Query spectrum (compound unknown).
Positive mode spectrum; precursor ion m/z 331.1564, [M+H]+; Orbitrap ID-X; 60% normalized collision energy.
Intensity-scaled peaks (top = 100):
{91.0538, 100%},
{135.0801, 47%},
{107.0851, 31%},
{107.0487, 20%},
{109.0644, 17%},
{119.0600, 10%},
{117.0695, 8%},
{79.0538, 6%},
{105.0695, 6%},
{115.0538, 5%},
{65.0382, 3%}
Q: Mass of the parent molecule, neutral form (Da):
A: 330.1499
Q: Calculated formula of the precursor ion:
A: C19H24ClN2O+
Q: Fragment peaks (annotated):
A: 135.0801 C9H11O+, 109.0644 C7H9O+, 107.0851 C8H11+, 107.0487 C7H7O+, 91.0538 C7H7+
Q: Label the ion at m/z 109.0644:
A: C7H9O+
Q: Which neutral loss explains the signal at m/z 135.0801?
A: C10H13ClN2
Q: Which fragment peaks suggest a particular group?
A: 91.0538 = benzyl/tropylium
Q: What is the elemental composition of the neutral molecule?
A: C19H23ClN2O
Q: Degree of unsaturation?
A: 9
Q: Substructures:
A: tertiary amine, aniline nitrogen, benzene ring, piperazine, aryl chloride
Q: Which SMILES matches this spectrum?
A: CCOc1ccccc1CN1CCN(c2ccc(Cl)cc2)CC1
